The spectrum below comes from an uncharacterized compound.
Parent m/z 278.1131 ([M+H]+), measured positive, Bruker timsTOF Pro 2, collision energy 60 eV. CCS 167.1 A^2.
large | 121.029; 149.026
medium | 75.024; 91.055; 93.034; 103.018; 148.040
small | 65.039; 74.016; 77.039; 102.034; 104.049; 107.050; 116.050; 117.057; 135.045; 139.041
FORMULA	C13H15N3O4
SMILES	NC(=O)N1CCC(NC(=O)c2cccc(C(=O)O)c2)C1
